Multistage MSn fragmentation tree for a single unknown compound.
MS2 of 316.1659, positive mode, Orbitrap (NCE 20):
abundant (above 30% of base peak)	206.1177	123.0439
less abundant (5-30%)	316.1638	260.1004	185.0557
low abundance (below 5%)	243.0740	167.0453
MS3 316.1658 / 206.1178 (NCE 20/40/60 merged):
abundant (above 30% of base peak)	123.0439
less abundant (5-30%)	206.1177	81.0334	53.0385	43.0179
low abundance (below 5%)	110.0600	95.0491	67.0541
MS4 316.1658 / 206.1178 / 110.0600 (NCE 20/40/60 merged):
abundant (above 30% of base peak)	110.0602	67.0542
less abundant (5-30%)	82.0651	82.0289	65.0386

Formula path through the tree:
C17H22N3O3+, minus C5H6N2O gives C12H16NO2+, minus C6H8O gives C6H8NO+
Adduct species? [M+H]+. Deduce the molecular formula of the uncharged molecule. C17H21N3O3. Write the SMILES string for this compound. Cc1ccc(OC2CCCN(C(=O)c3cc(C)oc3C)C2)nn1.
